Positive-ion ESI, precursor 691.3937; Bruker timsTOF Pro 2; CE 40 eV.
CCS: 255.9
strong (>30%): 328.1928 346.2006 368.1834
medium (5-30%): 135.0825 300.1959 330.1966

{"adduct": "[2M+H]+", "neutral_mass": "345.1940", "formula": "C20H27NO4", "smiles": "COc1ccc2c(c1)N(C(=O)CC1(C(=O)O)CCCCC1)CCCC2"}
